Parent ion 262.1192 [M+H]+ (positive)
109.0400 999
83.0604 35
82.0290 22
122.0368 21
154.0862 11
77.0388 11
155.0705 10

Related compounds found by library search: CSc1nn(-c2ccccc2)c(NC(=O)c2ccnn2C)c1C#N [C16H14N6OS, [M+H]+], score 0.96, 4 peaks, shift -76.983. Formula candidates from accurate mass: C13H15N3O3 (+2.2 ppm), C11H20NO4P (-4.1 ppm), C8H16ClN7O (+5.5 ppm), C8H15F4N3O2 (+7.2 ppm), C13H15F4N (-8.2 ppm); 15 CHNOPSFCl formulas within 10 ppm. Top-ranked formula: C13H15N3O3. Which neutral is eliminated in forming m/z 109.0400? C8H11NO2. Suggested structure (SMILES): O=C(Nc1cc(OC)cc(OC)c1)c1cnn(C)c1. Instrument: Bruker timsTOF Pro 2. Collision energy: 40 eV. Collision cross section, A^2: 160.8.
